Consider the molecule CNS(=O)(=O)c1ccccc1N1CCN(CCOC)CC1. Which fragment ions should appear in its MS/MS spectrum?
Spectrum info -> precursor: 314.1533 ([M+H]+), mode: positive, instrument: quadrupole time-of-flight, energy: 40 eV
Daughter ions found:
    160.100 ... 100 "C10H12N2+"
    136.022 ... 71 "C7H6NS+"
    162.038 ... 70 "C9H8NS+"
    145.076 ... 69
    150.037 ... 62 "C8H8NS+"
    132.081 ... 50 "C9H10N+"
    203.064 ... 50 "C11H11N2S+"
    224.062 ... 45 "C10H12N2O2S+"
    159.092 ... 40 "C10H11N2+"
    102.091 ... 39 "C5H12NO+"
    189.049 ... 39 "C10H9N2S+"
    248.098 ... 33
    148.022 ... 33 "C8H6NS+"
    178.033 ... 30 "C9H8NOS+"
    131.073 ... 27 "C9H9N+"
    117.057 ... 27 "C8H7N+"
